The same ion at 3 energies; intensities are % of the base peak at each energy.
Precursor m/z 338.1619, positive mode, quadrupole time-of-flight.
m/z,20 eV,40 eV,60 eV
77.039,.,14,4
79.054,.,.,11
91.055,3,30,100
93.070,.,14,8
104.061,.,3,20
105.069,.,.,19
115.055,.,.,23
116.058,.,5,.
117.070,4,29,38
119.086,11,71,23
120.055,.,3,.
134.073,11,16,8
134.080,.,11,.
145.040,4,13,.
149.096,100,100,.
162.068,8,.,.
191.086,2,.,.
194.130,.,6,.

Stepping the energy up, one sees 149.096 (C10H13O+) lose its lead to 91.055 (C7H7+).
1. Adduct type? [M+H]+
2. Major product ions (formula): 149.096 C10H13O+; 119.086 C9H11+; 117.070 C9H9+; 115.055 C9H7+; 105.069 C8H9+; 104.061 C8H8+; 93.070 C7H9+; 91.055 C7H7+
3. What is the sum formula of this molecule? C18H19N5O2
4. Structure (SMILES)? c1cccc(-n2cnnn2)c1C(=O)NC(C)c1cc(C)ccc1OC
